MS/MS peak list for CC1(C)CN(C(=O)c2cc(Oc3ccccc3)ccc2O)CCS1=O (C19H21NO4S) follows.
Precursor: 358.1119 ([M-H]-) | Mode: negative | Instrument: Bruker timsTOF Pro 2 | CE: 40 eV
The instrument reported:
282.113 (Intensität 999) [C17H16NO3-]; 254.082 (Intensität 315) [C15H12NO3-]; 228.066 (Intensität 83) [C13H10NO3-]; 205.074 (Intensität 371) [C11H11NO3-]; 185.061 (Intensität 261) [C12H9O2-]; 177.043 (Intensität 98) [C9H7NO3-]; 128.054 (Intensität 152) [C6H10NS-]; 108.021 (Intensität 336) [C6H4O2-]
